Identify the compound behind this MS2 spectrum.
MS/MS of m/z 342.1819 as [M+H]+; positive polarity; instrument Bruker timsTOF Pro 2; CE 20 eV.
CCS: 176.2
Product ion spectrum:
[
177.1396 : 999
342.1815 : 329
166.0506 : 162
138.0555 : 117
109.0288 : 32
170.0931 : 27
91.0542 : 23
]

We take [M+H]+, so the intact neutral weighs 342.1819 - 1.0073 = 341.1746 Da.
Got 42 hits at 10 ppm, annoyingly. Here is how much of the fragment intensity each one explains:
C12H23N9OS 0.0 ppm, 100%
C16H24FN3O4 -1.4 ppm, 100%
C19H23N3O3 +2.0 ppm, 100%
C17H28NO4P -2.8 ppm, 100%
C18H28ClNO3 -3.4 ppm, 100%
Tie-break: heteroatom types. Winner C19H23N3O3 (+2.0 ppm, RDBE 10); runner-up C12H23N9OS needs more element kinds.
The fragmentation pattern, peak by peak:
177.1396 C11H17N2+, loss of C8H7NO3
166.0506 C8H8NO3+, loss of C11H16N2
138.0555 C7H8NO2+, loss of C12H16N2O
109.0288 C6H5O2+, loss of C13H19N3O
Substructures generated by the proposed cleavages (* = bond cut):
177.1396 *N1CCN(Cc2ccccc2)CC1
166.0506 *C(=O)CNC(=O)c1occc1C
138.0555 *CNC(=O)c1occc1C
109.0288 *C(=O)c1occc1C
Hence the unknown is Cc1ccoc1C(=O)NCC(=O)N1CCN(Cc2ccccc2)CC1, corresponding to C19H23N3O3.
